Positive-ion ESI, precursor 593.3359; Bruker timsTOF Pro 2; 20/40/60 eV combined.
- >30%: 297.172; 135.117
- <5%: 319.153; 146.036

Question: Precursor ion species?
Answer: [2M+H]+
Question: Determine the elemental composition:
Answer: C17H20N4O
Question: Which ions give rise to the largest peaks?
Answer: 297.172 C17H21N4O+; 135.117 C10H15+
Question: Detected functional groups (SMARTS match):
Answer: amide; pyrazole; pyrimidine
Question: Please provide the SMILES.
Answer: O=C(NC12CC3CC(CC(C3)C1)C2)c1cnn2cccnc12
